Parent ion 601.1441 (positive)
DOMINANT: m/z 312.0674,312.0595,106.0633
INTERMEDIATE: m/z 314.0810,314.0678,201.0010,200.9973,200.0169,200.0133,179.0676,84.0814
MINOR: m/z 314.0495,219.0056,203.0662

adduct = [2M+Na]+
formula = C15H15NO3S
smiles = O=C(NC1(C(=O)O)CCCC1)c1ccc2sccc2c1
instrument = Bruker timsTOF Pro 2
collision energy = 60 eV
ccs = 244.6
